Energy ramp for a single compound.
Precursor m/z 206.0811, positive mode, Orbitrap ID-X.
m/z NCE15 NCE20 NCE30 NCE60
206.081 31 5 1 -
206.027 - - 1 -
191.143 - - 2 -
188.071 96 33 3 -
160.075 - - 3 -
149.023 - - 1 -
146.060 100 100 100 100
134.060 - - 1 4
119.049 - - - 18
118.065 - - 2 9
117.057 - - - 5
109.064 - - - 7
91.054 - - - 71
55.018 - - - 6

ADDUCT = [M+H]+
FORMULA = C11H11NO3
SMILES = C(CN1Cc2ccccc2C1=O)C(=O)O
